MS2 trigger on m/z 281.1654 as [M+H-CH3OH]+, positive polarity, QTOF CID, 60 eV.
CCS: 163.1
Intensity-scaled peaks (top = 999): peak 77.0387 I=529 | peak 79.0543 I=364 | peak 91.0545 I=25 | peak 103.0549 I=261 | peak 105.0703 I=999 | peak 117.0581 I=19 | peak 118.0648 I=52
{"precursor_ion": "C18H21N2O+", "fragments": "118.0648 C8H8N+, 105.0703 C8H9+, 103.0549 C8H7+, 79.0543 C6H7+, 77.0387 C6H5+", "diagnostic_ions": "91.0545 = benzyl/tropylium; 77.0387 = phenyl", "formula": "C19H24N2O2", "groups": "methoxy; urea; benzene ring", "name": "3-{[2-(methoxymethyl)phenyl]methyl}-1-methyl-1-[(2-methylphenyl)methyl]urea", "smiles": "COCc1ccccc1CNC(=O)N(C)Cc1ccccc1C"}
